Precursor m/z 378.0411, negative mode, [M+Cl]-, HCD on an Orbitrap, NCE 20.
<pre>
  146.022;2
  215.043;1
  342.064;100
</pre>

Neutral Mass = 343.0715
Candidate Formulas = C13H12F3N5OS (+0.7 ppm), C15H16ClF2N3S (-1.3 ppm), C9H16Cl2FN7O2 (-2.8 ppm), C16H6FN9 (-3.8 ppm), C10H14ClN9OS (-4.0 ppm); 46 CHNOPSFCl formulas within 5 ppm
Formula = C13H12F3N5OS
Fragments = 342.064 C13H11F3N5OS-
Smiles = Cc1nnc(N2CC(NC(=O)c3ccc(C(F)(F)F)nc3)C2)s1
Name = N-[1-(5-Methyl-1,3,4-thiadiazol-2-yl)azetidin-3-yl]-6-(trifluoromethyl)pyridine-3-carboxamide
